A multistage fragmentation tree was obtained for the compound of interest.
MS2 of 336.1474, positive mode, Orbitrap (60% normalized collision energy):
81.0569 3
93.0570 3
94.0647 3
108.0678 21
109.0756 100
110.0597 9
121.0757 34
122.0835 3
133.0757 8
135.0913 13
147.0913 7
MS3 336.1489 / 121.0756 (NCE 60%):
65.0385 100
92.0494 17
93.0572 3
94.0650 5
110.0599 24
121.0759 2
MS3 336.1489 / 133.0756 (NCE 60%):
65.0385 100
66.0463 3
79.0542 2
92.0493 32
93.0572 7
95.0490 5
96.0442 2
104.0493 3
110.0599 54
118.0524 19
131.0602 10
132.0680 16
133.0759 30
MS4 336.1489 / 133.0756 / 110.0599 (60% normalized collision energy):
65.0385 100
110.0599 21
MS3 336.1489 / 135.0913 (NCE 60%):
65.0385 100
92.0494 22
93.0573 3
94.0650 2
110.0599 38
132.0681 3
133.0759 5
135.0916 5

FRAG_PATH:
C15H22N5O2S+, minus C8H13N3O2S gives C7H9N2+
C15H22N5O2S+, minus C7H13N3O2S gives C8H9N2+
C15H22N5O2S+, minus C7H11N3O2S gives C8H11N2+
adduct	[M+H]+
formula	C15H21N5O2S
smiles	Cc1ccnc(N2CCN(S(=O)(=O)c3c(C)cnn3C)CC2)c1
